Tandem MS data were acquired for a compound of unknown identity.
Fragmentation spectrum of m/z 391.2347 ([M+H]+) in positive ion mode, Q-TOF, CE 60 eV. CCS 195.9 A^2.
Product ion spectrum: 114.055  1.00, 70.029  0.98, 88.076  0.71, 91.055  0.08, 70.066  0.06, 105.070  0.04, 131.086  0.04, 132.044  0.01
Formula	C20H30N4O4
Smiles	CC(c1ccccc1)C(CNC(=O)N1CCOCC1)NC(=O)N1CCOCC1
